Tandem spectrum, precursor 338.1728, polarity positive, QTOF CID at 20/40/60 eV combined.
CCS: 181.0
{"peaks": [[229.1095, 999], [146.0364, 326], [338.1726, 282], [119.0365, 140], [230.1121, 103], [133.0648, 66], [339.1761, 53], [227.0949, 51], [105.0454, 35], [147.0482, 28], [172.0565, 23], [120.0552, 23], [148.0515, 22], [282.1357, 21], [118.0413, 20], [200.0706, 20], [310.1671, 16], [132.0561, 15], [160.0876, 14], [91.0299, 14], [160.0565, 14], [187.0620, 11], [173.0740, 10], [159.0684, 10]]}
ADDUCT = [M+H]+
CANDIDATE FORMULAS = C15H28ClNO5 (-0.2 ppm), C11H24ClF4N5 (-0.3 ppm), C17H19N7O (+1.2 ppm), C11H23F4N3O4 (+9.1 ppm); 38 CHNOPSFCl formulas within 10 ppm
FORMULA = C17H19N7O
FRAGMENTS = 229.1095 C12H13N4O+; 227.0949 C12H11N4O+; 146.0364 C7H4N3O+; 105.0454 C6H5N2+
SMILES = c1nnc2ccc(C(=O)N3CCCC3Cn3cc(C4CC4)nn3)cn12
